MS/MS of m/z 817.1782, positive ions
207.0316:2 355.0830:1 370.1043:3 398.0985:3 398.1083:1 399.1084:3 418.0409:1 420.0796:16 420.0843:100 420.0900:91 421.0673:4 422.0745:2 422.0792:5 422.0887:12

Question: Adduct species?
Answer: [2M+Na]+
Question: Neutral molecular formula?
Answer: C19H18F3NO3S
Question: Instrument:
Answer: Bruker timsTOF Pro 2
Question: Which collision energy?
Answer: 40 eV
Question: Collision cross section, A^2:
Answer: 265.6
